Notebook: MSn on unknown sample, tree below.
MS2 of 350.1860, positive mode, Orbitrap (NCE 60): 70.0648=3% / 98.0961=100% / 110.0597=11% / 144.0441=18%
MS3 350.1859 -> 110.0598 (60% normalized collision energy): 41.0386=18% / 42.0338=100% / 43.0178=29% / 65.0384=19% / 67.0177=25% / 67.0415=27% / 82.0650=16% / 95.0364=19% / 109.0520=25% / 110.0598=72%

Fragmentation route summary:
C21H24N3O2+ -(C15H16N2O)-> C6H8NO+
1. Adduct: [M+H]+
2. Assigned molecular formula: C21H23N3O2
3. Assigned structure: Cc1cc(OCC2CCN(C(=O)c3cc4ccccc4[nH]3)CC2)ccn1
